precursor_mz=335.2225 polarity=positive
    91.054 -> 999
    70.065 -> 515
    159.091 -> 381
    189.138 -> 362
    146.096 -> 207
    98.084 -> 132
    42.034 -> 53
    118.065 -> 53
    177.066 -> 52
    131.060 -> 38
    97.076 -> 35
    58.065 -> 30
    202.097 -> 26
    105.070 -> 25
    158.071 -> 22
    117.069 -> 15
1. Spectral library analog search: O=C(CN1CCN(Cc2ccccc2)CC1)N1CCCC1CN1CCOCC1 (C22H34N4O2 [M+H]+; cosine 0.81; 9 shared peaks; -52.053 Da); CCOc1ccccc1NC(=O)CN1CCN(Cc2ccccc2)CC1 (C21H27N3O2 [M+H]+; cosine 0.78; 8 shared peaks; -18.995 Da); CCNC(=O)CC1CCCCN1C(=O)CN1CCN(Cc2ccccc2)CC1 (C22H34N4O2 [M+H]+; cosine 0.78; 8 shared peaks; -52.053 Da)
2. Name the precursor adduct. [M+H]+
3. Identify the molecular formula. C21H26N4
4. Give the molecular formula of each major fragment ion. 189.138 C12H17N2+, 159.091 C10H11N2+, 146.096 C10H12N+, 91.054 C7H7+, 70.065 C4H8N+
5. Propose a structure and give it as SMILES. CCn1c(CN2CCN(Cc3ccccc3)CC2)nc2ccccc21
6. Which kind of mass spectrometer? Orbitrap ID-X
7. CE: 60% (normalized)
